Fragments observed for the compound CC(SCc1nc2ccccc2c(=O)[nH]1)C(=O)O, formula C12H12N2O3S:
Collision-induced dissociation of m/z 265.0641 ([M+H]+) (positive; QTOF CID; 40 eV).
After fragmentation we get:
| mz | Height | assignment |
| :--- | :--- | :--- |
| 92.050 | 3 |  |
| 104.050 | 8 |  |
| 119.037 | 6 |  |
| 120.045 | 20 |  |
| 129.045 | 13 | C8H5N2+ |
| 130.029 | 15 | C8H4NO+ |
| 132.045 | 11 |  |
| 132.069 | 4 | C8H8N2+ |
| 144.045 | 6 | C9H6NO+ |
| 146.048 | 3 | C8H6N2O+ |
| 147.056 | 54 | C8H7N2O+ |
| 159.056 | 7 | C9H7N2O+ |
| 160.064 | 100 | C9H8N2O+ |
| 185.073 | 4 |  |
| 191.028 | 84 | C9H7N2OS+ |
| 219.059 | 6 | C11H11N2OS+ |
CCS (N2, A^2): 155.3
